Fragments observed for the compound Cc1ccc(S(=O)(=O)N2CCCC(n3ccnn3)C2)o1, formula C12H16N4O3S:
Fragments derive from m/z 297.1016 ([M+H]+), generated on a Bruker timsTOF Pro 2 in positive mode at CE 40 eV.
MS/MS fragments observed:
<mz>174.023 164.107 144.996 136.113 97.029 84.082 83.073 82.066 81.034 69.034</mz>
<RelativeIntensity>4 2 100 3 75 3 3 3 7 4</RelativeIntensity>
<ann>"C6H8NO3S+" "" "C5H5O3S+" "" "" "C5H10N+" "C5H9N+" "C5H8N+" "C5H5O+" "C4H5O+"</ann>
Ion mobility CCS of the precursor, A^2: 166.7
